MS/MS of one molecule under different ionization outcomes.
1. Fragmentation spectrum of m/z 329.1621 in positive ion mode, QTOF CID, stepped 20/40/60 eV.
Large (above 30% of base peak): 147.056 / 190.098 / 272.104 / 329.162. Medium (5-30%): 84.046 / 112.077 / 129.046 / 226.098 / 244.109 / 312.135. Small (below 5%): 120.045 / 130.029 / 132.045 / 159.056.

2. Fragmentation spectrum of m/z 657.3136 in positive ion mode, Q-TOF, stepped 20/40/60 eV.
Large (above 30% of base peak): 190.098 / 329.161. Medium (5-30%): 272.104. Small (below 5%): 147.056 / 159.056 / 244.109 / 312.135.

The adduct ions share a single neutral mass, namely 328.1548 from 329.1621 as [M+H]+; 328.1532 from 657.3136 as [2M+H]+.
Write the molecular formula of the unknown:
C17H20N4O3
Annotated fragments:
from the [M+H]+ precursor, 312.135 C17H18N3O3+, 272.104 C14H14N3O3+, 226.098 C13H12N3O+, 190.098 C10H12N3O+, 147.056 C8H7N2O+
Top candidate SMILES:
CCN1CC(C(=O)N(C)Cc2nc3ccccc3c(=O)[nH]2)CC1=O
